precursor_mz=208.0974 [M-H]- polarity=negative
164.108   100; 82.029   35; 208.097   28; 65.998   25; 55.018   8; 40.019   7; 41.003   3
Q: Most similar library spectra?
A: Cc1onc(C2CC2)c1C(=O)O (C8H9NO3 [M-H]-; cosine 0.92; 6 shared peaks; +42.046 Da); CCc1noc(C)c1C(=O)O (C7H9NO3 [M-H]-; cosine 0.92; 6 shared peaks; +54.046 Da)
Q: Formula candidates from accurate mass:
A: C9H17F2NS (-1.4 ppm), C6H16ClN5O (+1.6 ppm), C11H15NO3 (-2.5 ppm); 4 CHNOPSFCl formulas within 5 ppm
Q: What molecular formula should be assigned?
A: C11H15NO3
Q: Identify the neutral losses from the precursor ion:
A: CO2 (carbon dioxide) to 164.108
Q: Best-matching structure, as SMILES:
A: Cc1onc(C2CCCCC2)c1C(=O)O
Q: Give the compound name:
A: 3-cyclohexyl-5-methyl-1,2-oxazole-4-carboxylic acid
Q: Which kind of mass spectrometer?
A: Orbitrap ID-X
Q: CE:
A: stepped or merged NCE 20/30/60
